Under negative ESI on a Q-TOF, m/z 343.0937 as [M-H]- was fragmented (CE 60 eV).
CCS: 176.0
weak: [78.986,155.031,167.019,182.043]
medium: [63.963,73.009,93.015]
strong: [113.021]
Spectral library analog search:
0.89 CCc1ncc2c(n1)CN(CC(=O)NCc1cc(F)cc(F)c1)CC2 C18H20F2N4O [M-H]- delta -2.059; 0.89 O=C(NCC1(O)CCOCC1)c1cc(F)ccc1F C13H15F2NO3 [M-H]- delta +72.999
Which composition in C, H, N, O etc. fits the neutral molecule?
C15H18F2N2O3S
Identify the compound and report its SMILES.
c1cc(C(=O)NC2CS(=O)(=O)CC2N2CCCC2)cc(F)c1F
